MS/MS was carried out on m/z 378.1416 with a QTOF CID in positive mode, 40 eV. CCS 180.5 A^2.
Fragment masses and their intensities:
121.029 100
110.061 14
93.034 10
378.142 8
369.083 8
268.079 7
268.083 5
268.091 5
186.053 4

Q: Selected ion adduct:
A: [M+Na]+
Q: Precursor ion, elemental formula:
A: C19H21N3NaO4+
Q: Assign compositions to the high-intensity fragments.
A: 121.029 C7H5O2+, 110.061 C6H8NO+, 93.034 C6H5O+
Q: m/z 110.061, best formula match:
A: C6H8NO+
Q: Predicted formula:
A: C19H21N3O4
Q: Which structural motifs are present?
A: amide, benzene ring
Q: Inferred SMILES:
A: Cc1cc(CN(C)C(=O)c2ccc(OCc3c(C)noc3C)cc2)no1
